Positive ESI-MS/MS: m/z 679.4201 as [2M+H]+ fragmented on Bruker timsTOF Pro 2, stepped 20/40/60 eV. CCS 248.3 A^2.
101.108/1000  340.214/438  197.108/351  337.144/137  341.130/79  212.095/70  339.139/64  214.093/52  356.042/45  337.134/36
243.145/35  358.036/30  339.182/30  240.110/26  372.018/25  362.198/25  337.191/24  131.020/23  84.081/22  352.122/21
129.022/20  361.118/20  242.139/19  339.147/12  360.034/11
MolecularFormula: C19H25N5O. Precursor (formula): C38H51N10O2+. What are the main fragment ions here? 340.214 C19H26N5O+; 197.108 C13H13N2+; 101.108 C5H13N2+. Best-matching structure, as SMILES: CC1CN(C(=O)NCc2ccc(-n3ccc(C4CC4)n3)cc2)CCN1.
